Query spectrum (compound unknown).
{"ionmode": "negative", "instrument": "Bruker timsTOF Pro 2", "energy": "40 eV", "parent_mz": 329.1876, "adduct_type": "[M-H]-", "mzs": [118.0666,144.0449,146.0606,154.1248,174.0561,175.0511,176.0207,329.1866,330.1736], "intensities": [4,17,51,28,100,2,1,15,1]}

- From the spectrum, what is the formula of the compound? C19H26N2O3
- Propose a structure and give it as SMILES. CC(NC(=O)C(C)(C)C1CCCC1)c1ccc2c(c1)NC(=O)CO2
